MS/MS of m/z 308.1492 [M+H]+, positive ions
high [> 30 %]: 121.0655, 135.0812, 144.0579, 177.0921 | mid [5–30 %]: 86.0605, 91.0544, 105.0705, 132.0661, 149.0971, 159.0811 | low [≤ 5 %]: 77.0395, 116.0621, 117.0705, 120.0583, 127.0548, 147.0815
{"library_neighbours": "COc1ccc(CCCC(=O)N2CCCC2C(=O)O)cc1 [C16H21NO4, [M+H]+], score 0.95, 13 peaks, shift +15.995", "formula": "C16H21NO5", "fragments": "144.0579 C10H8O+; 135.0812 C9H11O+; 121.0655 C8H9O+", "smiles": "COc1ccc(CCCC(=O)N2CCOCC2C(=O)O)cc1", "name": "4-[4-(4-methoxyphenyl)butanoyl]morpholine-3-carboxylic acid", "instrument": "Bruker timsTOF Pro 2", "collision_energy": "40 eV", "ccs": "168.9"}
